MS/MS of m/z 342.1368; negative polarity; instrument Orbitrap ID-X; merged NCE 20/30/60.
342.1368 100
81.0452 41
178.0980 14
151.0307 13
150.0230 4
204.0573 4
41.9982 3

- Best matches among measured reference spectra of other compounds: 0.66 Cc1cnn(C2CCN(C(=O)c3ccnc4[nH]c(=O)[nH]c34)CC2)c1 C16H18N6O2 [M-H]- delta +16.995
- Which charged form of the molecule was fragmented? [M-H]-
- Anyone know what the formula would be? C17H18FN5O2
- The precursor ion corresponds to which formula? C17H17FN5O2-
- Best-matching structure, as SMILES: Cn1cc(C(=O)NC2CCN(c3nc4c(F)cccc4o3)CC2)cn1
